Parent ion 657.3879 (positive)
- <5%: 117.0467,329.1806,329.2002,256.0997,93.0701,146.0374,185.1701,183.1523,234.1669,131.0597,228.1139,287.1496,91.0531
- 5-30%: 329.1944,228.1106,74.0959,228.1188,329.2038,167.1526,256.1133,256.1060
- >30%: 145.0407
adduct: [2M+H]+
formula: C18H24N4O2
precursor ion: C36H49N8O4+
smiles: CC(C)N(C)C(=O)C1CCN(C(=O)c2cccc3[nH]ncc23)CC1
name: 1-(1H-indazole-4-carbonyl)-N-methyl-N-(propan-2-yl)piperidine-4-carboxamide
instrument: Bruker timsTOF Pro 2
collision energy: 60 eV
ccs: 266.4
